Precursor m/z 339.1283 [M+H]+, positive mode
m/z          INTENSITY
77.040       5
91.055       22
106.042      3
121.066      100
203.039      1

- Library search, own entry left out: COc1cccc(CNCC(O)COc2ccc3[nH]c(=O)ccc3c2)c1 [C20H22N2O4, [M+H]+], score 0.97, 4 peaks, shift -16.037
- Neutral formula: C18H18N4OS
- Which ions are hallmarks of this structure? 91.055 = benzyl/tropylium, 77.040 = phenyl
- Ring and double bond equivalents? 12
- Substructures: methoxy, thioether, benzene ring, pyridine
- Which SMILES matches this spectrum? c1(OC)cccc(CSc2nnc(-c3ccccn3)n2CC=C)c1
- MS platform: Bruker timsTOF Pro 2
- Energy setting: 40 eV
- Collision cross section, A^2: 177.2
